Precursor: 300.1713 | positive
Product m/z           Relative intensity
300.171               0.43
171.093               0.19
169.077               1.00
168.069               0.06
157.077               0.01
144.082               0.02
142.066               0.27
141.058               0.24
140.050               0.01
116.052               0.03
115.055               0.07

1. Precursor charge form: [M+H]+
2. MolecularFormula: C17H21N3O2
3. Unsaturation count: 9
4. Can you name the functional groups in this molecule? alcohol, tertiary amine, pyridine, piperidine
5. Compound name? 1-({[2,2'-bipyridin]-5-yl}methyl)-3-(hydroxymethyl)piperidin-4-ol
6. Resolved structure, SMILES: OCC1CN(Cc2ccc(-c3ccccn3)nc2)CCC1O
7. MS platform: Bruker timsTOF Pro 2
8. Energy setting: stepped 20/40/60 eV
9. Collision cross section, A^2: 178.2
